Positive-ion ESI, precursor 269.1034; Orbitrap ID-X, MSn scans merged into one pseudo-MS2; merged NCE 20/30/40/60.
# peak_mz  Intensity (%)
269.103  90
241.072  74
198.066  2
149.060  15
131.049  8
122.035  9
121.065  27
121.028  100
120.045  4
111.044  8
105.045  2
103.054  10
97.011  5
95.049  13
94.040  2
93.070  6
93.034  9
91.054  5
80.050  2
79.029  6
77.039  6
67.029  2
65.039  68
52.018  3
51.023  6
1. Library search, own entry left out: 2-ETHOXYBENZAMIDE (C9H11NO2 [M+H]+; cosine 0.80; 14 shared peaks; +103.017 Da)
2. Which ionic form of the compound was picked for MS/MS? [M+H]+
3. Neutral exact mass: 268.0960
4. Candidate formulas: C14H12N4O2 (+0.4 ppm), C10H17FO7 (+1.1 ppm), C11H16ClF3N2 (+2.7 ppm), C9H15F3N4S (-3.1 ppm), C8H18Cl2N6 (-3.3 ppm); 10 CHNOPSFCl formulas within 5 ppm
5. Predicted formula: C14H12N4O2
6. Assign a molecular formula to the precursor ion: C14H13N4O2+
7. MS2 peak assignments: 241.072 C12H9N4O2+; 121.065 C8H9O+; 65.039 C5H5+
8. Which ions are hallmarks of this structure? 77.039 = phenyl
9. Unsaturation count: 11
10. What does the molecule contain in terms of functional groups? benzene ring; pyrimidine
11. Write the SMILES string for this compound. CCOc1ccccc1-c1nc(-c2ccncn2)no1
